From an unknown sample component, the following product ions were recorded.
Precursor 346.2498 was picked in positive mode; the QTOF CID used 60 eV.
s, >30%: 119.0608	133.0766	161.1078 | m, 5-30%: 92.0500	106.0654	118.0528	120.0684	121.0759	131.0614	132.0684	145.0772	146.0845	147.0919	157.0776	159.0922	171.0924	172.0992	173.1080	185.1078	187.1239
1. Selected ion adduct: [M+H]+
2. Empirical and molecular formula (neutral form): C20H31N3O2
3. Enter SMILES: O=C(CNc1ccccc1N1CCC(O)CC1)NCC1CCCCC1
